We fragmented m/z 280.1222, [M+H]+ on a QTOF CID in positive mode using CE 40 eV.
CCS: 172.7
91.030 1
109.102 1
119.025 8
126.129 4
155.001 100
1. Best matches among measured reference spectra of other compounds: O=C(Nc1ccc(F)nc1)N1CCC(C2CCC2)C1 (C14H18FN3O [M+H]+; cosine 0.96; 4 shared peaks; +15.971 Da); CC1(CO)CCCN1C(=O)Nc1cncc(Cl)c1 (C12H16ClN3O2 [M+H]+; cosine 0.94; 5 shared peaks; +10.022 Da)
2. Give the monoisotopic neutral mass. 279.1138
3. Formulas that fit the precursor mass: C6H16F3N5O4 (-1.8 ppm), C14H18ClN3O (+3.9 ppm), C17H14FN3 (-8.1 ppm), C11H22ClN3OS (-8.2 ppm), C7H15ClFN9 (+9.4 ppm); 21 CHNOPSFCl formulas within 10 ppm
4. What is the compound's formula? C14H18ClN3O
5. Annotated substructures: urea, pyridine, pyrrolidine, aryl chloride
6. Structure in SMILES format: C1CC2(CCCC2)CN1C(=O)Nc1cncc(Cl)c1
